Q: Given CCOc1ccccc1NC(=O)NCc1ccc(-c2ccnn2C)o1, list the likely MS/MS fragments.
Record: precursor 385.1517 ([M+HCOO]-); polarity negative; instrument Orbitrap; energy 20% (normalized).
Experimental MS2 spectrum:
# S, > 30 %
44.9976; 176.0819; 339.1450 [C18H19N4O3-]
# M, 5–30 %
41.9980 [CNO-]; 108.0448; 136.0760
